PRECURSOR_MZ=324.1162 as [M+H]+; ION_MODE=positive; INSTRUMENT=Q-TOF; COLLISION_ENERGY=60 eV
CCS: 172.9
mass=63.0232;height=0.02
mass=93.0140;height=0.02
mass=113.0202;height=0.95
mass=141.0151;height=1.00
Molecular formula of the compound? C15H15F2N3O3. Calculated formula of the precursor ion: C15H16F2N3O3+. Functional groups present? amide, benzene ring, aryl fluoride. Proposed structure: o1c(CNC(=O)c2cccc(F)c2F)nnc1C1CCCOC1.
